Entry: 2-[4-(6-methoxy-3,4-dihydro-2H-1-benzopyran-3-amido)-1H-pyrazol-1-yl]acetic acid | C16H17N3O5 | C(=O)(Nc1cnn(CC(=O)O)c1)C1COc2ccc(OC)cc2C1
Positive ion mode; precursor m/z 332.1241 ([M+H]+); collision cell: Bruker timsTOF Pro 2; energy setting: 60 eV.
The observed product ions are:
105.0707 999 C8H9+
103.0548 871 C8H7+
135.0813 654 C9H11O+
77.0392 494 C6H5+
79.0548 451 C6H7+
91.0549 323 C7H7+
120.0579 292 C6H6N3+
107.0499 280 C7H7O+
96.0562 259 C4H6N3+
163.0761 255 C10H11O2+
132.0572 175 C7H6N3+
161.0604 163 C10H9O2+
147.0446 139 C9H7O2+
148.0526 131 C7H6N3O+
131.0499 120 C9H7O+
121.0657 111 C8H9O+
Collision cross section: 184.3
